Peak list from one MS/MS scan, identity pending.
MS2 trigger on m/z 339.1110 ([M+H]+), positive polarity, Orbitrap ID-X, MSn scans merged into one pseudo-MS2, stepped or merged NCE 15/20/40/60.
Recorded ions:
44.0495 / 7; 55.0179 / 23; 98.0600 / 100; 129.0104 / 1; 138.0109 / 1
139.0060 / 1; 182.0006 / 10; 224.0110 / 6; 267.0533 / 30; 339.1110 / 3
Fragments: 267.0533 C12H12ClN2O3+; 224.0110 C10H7ClNO3+; 182.0006 C8H5ClNO2+; 98.0600 C5H8NO+; 55.0179 C3H3O+; 44.0495 C2H6N+
Formula: C16H19ClN2O4
Smiles: CC1(C)COCCN1C(=O)CCn1c(=O)oc2cc(Cl)ccc21
